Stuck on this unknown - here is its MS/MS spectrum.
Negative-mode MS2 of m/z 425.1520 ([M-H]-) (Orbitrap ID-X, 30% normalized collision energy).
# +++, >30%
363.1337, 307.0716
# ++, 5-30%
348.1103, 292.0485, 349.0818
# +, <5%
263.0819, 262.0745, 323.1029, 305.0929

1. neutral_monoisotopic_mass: 426.1591
2. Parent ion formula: C23H22FN2O5-
3. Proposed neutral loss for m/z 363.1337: C2H3FO
4. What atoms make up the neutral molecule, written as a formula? C23H23FN2O5
5. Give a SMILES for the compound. C(C)(C)(C)OC(=O)c1ccc(F)c(NC(=O)c2cn(C(C)=O)c3ccc(OC)cc23)c1
6. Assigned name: CBP/p300-IN-1
